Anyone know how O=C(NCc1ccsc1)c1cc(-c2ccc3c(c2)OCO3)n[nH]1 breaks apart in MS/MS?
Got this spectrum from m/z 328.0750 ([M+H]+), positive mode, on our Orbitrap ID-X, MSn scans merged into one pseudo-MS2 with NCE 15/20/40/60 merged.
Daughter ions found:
# m/z Abundance assignment
44.979 23
51.023 3
53.039 18
68.979 2
97.011 100 C5H5S+
328.076 6 C16H14N3O3S+
